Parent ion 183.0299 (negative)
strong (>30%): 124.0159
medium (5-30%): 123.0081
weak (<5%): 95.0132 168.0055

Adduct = [M-H]-
Formula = C8H8O5
Rdbe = 5
Smiles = COc1ccc(C(=O)O)c(O)c1O
Name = 2,3-Dihydroxy-4-methoxybenzoic acid
Instrument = Orbitrap ID-X
Collision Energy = 60% (normalized)
